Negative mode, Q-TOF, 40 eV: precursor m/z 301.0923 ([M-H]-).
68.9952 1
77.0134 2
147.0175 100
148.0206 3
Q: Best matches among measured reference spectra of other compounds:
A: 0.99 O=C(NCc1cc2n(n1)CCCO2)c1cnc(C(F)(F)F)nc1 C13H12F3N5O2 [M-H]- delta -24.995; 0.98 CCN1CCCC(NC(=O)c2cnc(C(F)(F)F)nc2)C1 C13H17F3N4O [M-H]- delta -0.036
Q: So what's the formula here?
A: C12H13F3N4O2
Q: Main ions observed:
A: 147.0175 C5H2F3N2-
Q: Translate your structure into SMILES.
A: CN1CC(NC(=O)c2cnc(C(F)(F)F)nc2)CCC1=O
